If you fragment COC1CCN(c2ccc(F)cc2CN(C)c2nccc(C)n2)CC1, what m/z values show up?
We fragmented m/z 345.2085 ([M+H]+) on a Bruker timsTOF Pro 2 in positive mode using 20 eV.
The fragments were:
136.0876	2.5
164.0875	9.5
190.1032	34.3
222.1296	100.0
345.2094	5.0
CCS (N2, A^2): 179.0
